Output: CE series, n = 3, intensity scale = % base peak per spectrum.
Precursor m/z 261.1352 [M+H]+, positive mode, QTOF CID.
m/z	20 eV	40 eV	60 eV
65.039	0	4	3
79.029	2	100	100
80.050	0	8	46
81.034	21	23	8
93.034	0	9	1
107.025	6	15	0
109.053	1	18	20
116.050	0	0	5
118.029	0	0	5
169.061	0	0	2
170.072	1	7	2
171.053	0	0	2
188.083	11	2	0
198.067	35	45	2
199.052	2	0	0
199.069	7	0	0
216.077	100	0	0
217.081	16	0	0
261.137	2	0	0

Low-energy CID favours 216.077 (C11H10N3O2+), whereas high-energy CID favours 79.029 (C4H3N2+).
Fragments	216.077 C11H10N3O2+; 198.067 C11H8N3O+; 188.083 C10H10N3O+; 107.025 C5H3N2O+; 81.034 C5H5O+; 80.050 C5H6N+; 79.029 C4H3N2+
Formula	C13H16N4O2
Smiles	CN(C)C(CNC(=O)c1cnccn1)c1ccco1
